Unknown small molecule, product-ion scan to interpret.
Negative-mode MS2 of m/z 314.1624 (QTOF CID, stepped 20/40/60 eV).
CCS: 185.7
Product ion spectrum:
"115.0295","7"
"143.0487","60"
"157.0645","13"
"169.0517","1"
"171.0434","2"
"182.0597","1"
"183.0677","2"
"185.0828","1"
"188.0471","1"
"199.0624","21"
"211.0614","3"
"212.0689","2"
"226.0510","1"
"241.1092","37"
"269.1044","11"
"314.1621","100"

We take [M-H]-, so the intact neutral weighs 314.1624 + 1.0073 = 315.1697 Da.
Mass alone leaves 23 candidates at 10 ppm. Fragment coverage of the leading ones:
C16H21N5O2 +0.5 ppm, 100%
C11H21F4N5O +4.6 ppm, 78%
C14H20F3N5 +8.2 ppm, 95%
C16H21N5O2 accounts for the largest share of fragment intensity and is selected (+0.5 ppm, RDBE 9).
Fragment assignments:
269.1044 C14H13N4O2-, loss of dimethylamine or ethylamine (C2H7N)
241.1092 C13H13N4O-, loss of C3H7NO
211.0614 C11H7N4O-, loss of C5H13NO
199.0624 C10H7N4O-, loss of C6H13NO
157.0645 C11H9O-, loss of C5H11N5O
143.0487 C10H7O-, loss of C6H13N5O
Fragments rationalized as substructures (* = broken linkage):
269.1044 *C(=O)CN(CCC)C(=O)c1ccc(-c2ncn[nH]2)cc1
241.1092 *CN(CCC)C(=O)c1ccc(-c2ncn[nH]2)cc1
The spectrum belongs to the C16H21N5O2 compound CCCN(CC(=O)N(C)C)C(=O)c1ccc(-c2ncn[nH]2)cc1.
